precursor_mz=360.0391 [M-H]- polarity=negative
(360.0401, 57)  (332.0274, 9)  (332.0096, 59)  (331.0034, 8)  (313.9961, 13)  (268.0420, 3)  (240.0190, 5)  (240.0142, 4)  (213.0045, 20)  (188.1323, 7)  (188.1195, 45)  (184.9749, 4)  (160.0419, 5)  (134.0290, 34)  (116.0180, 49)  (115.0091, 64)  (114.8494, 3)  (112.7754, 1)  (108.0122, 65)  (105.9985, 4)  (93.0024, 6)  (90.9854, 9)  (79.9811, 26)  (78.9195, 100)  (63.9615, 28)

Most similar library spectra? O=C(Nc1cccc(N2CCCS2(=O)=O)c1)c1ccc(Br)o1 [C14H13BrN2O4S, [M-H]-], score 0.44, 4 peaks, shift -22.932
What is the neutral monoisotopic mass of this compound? 361.0460
MolecularFormula: C13H20BrN3O2S
Any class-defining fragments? 78.9195 = bromide
SMILES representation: CCS(=O)(=O)NC1CCN(c2ccc(Br)c(C)n2)CC1
Name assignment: N-[1-(5-bromo-6-methylpyridin-2-yl)piperidin-4-yl]ethane-1-sulfonamide
Instrument: Bruker timsTOF Pro 2
Collision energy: 40 eV
Collision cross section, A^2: 180.7
